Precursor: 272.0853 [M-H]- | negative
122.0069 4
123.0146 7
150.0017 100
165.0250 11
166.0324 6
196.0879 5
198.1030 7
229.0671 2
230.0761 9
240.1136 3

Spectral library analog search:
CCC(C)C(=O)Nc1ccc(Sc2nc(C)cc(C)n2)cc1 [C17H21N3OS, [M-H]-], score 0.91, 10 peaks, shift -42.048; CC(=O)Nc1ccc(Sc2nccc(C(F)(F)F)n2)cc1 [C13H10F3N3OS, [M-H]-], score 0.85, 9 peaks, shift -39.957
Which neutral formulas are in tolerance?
C14H15N3OS (-3.7 ppm), C8H14F3N3O4 (-3.9 ppm), C10H18ClF2NO3 (-6.4 ppm); 26 CHNOPSFCl formulas within 10 ppm
What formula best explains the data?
C14H15N3OS
Give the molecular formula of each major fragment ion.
230.0761 C12H12N3S-; 166.0324 C8H8NOS-; 165.0250 C8H7NOS-; 150.0017 C7H4NOS-; 123.0146 C6H5NS-; 122.0069 C6H4NS-
Neutral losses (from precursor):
C2H2O (ketene) to 230.0761
Inferred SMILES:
CC(=O)Nc1ccc(Sc2nc(C)cc(C)n2)cc1
Which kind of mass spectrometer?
Bruker timsTOF Pro 2
Which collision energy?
40 eV
CCS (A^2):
171.7
